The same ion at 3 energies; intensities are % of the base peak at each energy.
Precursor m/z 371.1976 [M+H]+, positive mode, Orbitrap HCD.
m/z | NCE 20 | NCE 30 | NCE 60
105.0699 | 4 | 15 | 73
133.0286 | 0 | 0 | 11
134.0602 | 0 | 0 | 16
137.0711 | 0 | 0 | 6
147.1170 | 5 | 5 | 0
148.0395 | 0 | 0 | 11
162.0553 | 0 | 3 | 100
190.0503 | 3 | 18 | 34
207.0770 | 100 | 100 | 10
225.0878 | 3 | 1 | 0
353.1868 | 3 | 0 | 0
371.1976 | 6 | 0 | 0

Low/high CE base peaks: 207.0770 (C10H11N2O3+) / 162.0553 (C9H8NO2+).
formula: C21H26N2O4
class: Benzoxazines / Benzoxazinones
smiles: Cc1ccccc1CC(C)(C)NCC(O)c1ccc(O)c2c1OCC(=O)N2
